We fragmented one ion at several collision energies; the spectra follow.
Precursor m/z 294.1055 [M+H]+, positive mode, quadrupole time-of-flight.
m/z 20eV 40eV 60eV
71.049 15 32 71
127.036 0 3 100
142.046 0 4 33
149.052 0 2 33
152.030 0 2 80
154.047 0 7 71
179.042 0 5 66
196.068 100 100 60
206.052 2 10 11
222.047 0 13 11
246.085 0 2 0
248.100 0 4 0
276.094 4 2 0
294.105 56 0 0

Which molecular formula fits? C14H13F2N3O2. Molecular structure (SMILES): c1c(NC(=O)C2CCCO2)n[nH]c1-c1c(F)cccc1F.
